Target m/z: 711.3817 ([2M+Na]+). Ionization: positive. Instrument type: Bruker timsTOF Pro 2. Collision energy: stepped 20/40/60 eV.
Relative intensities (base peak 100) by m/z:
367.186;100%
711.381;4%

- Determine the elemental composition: C17H24N6O2
- Write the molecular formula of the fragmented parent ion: C34H48N12NaO4+
- Fragment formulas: 367.186 C17H24N6NaO2+
